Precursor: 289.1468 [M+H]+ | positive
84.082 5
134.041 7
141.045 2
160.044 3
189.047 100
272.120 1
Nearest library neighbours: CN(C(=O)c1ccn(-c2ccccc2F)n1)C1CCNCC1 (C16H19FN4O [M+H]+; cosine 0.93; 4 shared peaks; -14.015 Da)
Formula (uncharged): C15H17FN4O
What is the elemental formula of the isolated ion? C15H18FN4O+
Are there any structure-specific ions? 84.082 = tetrahydropyridinium (piperidine type)
What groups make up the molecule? amide; primary amine; benzene ring; piperidine; pyrazole; aryl fluoride
Canonical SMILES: c1ccc(F)cc1-n1ccc(C(=O)N2CCCC(N)C2)n1
Instrument: Bruker timsTOF Pro 2
Which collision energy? 40 eV
CCS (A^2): 171.6
